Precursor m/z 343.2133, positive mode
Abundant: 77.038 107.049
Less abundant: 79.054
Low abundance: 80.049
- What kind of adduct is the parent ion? [M+H]+
- Molecular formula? C19H26N4O2
- Note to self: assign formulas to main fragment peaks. 107.049 C7H7O+; 80.049 C5H6N+; 79.054 C6H7+; 77.038 C6H5+
- Precursor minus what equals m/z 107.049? C12H20N4O
- Notable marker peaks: 77.038 = phenyl
- Structure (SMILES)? [nH]1cc(C2CN(Cc3cccc(OC4CCCC4)c3)CC2OC)nn1
- Which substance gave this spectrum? 4-[(3S,4S)-1-{[3-(cyclopentyloxy)phenyl]methyl}-4-methoxypyrrolidin-3-yl]-1H-1,2,3-triazole
- Which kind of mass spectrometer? Bruker timsTOF Pro 2
- CE: 60 eV
- CCS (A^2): 190.3
